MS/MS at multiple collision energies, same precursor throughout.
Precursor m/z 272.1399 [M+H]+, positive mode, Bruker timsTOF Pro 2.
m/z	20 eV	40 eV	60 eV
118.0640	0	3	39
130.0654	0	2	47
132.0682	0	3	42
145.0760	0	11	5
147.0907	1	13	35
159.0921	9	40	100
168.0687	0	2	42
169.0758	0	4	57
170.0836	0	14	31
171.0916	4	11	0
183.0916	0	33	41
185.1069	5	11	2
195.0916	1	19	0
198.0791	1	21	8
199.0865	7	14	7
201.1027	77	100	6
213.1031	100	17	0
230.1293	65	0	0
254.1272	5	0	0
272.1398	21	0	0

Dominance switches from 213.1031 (C13H13N2O+) to 159.0921 (C10H11N2+) across the collision energy range.
Which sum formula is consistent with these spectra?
C15H17N3O2
Library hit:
1-acetyl-N-(2-methyl-1H-indol-5-yl)azetidine-3-carboxamide
Candidate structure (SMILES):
CC(=O)N1CC(C(=O)Nc2ccc3[nH]c(C)cc3c2)C1
